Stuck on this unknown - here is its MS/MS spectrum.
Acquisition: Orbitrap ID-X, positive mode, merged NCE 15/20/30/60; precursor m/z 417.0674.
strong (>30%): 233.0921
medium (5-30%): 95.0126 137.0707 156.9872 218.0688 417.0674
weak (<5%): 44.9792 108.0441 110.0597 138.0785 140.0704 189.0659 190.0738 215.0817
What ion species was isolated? [M+H]+. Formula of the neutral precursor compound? C20H17ClN2O4S. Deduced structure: c1ccoc1C(=O)Nc1ccc(OC)c(NC(=O)CSc2ccc(Cl)cc2)c1.
